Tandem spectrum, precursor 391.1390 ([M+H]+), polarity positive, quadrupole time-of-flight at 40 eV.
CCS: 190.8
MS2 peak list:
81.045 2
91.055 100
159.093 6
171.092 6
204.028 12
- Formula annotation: C19H17F3N4O2
- Elucidated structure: c1ccc(Cn2cc(CNC(=O)c3cccnc3OCC(F)(F)F)cn2)cc1
